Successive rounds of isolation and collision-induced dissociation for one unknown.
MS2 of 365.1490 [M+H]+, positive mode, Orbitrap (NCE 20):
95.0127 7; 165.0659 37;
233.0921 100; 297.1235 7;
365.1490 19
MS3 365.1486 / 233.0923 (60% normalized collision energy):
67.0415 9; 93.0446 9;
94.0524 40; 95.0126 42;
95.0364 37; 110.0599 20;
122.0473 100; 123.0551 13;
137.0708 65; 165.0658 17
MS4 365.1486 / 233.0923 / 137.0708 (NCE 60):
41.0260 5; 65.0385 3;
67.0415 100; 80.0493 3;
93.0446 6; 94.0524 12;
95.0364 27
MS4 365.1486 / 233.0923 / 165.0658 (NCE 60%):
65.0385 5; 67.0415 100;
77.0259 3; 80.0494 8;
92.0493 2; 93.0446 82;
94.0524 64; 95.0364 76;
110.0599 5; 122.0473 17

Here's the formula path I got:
C21H21N2O4+, minus C9H8O gives C12H13N2O3+, minus C5H4O2 gives C7H9N2O+
C21H21N2O4+, minus C9H8O gives C12H13N2O3+, minus C4H4O gives C8H9N2O2+
1. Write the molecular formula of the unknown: C21H20N2O4
2. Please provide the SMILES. COc1ccc(NC(=O)CCc2ccccc2)cc1NC(=O)c1ccco1
